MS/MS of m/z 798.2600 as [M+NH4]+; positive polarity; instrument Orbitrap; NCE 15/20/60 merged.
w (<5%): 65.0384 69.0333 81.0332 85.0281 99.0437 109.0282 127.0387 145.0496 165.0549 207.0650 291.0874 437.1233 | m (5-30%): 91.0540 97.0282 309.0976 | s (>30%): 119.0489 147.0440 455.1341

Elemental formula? C39H40O17. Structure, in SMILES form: C(=Cc1ccc(O)cc1)C(=O)OCC1OC(OC2(CO)OC(CO)C(OC(=O)C=Cc3ccc(O)cc3)C2O)C(OC(=O)C=Cc2ccc(O)cc2)C(O)C1O. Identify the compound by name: Myricadenin A.
